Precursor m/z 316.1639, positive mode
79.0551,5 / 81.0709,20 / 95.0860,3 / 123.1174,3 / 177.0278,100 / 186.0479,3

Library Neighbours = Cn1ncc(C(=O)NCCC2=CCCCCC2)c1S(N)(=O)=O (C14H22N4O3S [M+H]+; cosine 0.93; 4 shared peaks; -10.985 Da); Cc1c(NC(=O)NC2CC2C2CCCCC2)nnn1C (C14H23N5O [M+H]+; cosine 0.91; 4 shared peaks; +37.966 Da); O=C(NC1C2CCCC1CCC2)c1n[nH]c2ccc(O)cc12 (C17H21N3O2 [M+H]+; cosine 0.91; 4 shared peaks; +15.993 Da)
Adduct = [M+H]+
Candidate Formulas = C15H20F3N3O (+2.5 ppm), C13H17N9O (+3.2 ppm), C14H22FN3O4 (-8.9 ppm), C15H26ClN3S (+9.6 ppm); 31 CHNOPSFCl formulas within 10 ppm
Formula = C15H20F3N3O
Rdbe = 6
Smiles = CC(C)C1N(C(=O)c2cc(C(F)(F)F)nn2C)CC12CCC2
Instrument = Bruker timsTOF Pro 2
Collision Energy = 40 eV
Ccs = 173.8
